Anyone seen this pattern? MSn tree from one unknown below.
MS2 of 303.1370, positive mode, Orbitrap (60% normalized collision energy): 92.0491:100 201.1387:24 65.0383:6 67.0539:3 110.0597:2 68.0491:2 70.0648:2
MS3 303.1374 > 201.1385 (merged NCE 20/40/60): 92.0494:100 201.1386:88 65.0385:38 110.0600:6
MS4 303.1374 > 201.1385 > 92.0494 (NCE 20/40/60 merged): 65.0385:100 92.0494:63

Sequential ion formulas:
C16H20ClN4+ -(C3H3ClN2)-> C13H17N2+ -(C7H11N)-> C6H6N+
Which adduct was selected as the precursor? [M+H]+. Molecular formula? C16H19ClN4. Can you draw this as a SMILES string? Clc1cnn(C2CC3CCC(C2)N3Cc2cccnc2)c1.
